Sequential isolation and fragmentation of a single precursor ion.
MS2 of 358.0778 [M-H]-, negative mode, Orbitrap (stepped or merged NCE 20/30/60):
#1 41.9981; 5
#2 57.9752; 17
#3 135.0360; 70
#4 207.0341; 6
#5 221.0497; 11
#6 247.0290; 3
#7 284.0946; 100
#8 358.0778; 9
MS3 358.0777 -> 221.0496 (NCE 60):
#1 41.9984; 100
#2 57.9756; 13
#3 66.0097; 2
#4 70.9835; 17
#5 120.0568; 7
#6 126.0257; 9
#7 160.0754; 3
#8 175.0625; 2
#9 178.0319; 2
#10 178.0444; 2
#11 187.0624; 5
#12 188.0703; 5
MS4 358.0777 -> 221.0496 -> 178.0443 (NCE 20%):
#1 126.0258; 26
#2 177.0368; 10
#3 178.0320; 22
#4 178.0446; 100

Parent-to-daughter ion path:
C16H13FN5O2S- -(C7H4FNO)-> C9H9N4OS- -(CHNO)-> C8H8N3S-
Empirical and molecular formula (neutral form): C16H14FN5O2S. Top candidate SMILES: Cc1nc2nc(SCC(=O)Nc3ccc(F)cc3)[nH]c(=O)c2nc1C.
